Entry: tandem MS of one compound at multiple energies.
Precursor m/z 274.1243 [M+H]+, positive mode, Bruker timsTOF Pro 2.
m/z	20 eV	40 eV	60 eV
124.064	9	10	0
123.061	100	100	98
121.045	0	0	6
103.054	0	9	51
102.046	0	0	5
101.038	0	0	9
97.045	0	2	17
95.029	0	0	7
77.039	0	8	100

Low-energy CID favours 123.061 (C8H8F+), whereas high-energy CID favours 77.039 (C6H5+).
{"fragments": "123.061 C8H8F+, 103.054 C8H7+, 97.045 C6H6F+, 77.039 C6H5+", "formula": "C16H16FNO2", "smiles": "c1cc(CNCc2ccc(C(=O)O)cc2)cc(C)c1F"}
